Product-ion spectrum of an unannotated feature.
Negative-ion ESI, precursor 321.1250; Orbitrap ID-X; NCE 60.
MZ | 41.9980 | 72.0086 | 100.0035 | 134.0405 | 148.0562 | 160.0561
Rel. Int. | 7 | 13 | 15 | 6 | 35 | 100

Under [M-H]-, neutral M equals 321.1250 + 1.0073 = 322.1323 Da.
Mass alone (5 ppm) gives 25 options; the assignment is C16H19FN2O4, error -1.9 ppm, RDBE 8.
Breaking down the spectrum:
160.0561 C10H7FN-, loss of C6H11NO4
148.0562 C9H7FN-, loss of C7H11NO4
134.0405 C8H5FN-, loss of C8H13NO4
100.0035 C3H2NO3-, loss of C13H16FNO
72.0086 C2H2NO2-, loss of C14H16FNO2
41.9980 CNO-, loss of C15H18FNO3; cyanate
Substructures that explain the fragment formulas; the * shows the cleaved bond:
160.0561 *C(*)Cc1c[nH]c2ccc(F)cc12
148.0562 *Cc1c[nH]c2ccc(F)cc12
134.0405 *c1c[nH]c2ccc(F)cc12
100.0035 *C(=O)NC(*)C(=O)O
Note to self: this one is c12ccc(F)cc1c(CC(NC(=O)OC(C)(C)C)C(=O)O)c[nH]2, C16H19FN2O4.
